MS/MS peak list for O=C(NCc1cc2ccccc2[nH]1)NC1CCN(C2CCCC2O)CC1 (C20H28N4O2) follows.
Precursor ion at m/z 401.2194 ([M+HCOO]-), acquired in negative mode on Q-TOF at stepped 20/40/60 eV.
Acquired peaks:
[116.050 14] <C8H6N->; [129.058 7]; [145.077 100] <C9H9N2->; [355.215 88] <C20H27N4O2->
